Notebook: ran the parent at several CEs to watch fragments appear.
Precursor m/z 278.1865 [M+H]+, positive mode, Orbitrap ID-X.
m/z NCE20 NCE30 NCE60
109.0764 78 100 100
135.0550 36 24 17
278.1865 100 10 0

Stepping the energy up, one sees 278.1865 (C15H24N3O2+) lose its lead to 109.0764 (C6H9N2+).
1. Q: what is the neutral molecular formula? C15H23N3O2
2. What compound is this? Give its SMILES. Cc1cc(NC(=O)NC2CC(C)(C)OC2(C)C)ccn1
